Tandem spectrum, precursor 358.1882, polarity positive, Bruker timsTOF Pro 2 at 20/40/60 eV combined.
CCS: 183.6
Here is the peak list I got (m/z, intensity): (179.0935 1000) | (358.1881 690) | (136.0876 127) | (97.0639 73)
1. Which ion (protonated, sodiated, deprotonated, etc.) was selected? [M+H]+
2. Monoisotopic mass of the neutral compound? 357.1801
3. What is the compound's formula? C18H23N5O3
4. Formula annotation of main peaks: 179.0935 C8H11N4O+, 136.0876 C7H10N3+, 97.0639 C6H9O+
5. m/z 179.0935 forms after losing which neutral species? C10H13NO2
6. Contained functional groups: phenol; urea; benzene ring; morpholine
7. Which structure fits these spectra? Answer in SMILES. Cc1nc2n(n1)CC(NC(=O)N1CCOC(c3cccc(O)c3)C1)CC2
